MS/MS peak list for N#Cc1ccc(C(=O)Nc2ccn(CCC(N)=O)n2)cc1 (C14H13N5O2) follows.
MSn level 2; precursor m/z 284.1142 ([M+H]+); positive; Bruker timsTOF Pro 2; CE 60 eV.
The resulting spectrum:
```text
102.0340(100%) [C7H4N+]
130.0290(51%) [C8H4NO+]
195.0672(30%) [C11H7N4+]
130.0406(11%)
75.0228(7%) [C6H3+]
72.0437(3%) [C3H6NO+]
167.0599(2%)
74.0154(2%) [C6H2+]
```
Collision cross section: 171.2
